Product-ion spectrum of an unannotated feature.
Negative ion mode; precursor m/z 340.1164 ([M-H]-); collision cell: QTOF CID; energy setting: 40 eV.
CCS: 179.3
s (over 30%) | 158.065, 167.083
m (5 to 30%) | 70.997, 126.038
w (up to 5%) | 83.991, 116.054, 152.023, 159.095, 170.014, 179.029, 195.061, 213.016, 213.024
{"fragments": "167.083 C8H11N2O2-, 158.065 C7H12NOS-, 70.997 C3H3S-", "formula": "C15H23N3O2S2", "rdbe": "6", "smiles": "CCc1nc(C)c(C(=O)N2CSCC2C(=O)NC(C)CC)s1", "name": "N-(butan-2-yl)-3-(2-ethyl-4-methyl-1,3-thiazole-5-carbonyl)-1,3-thiazolidine-4-carboxamide"}
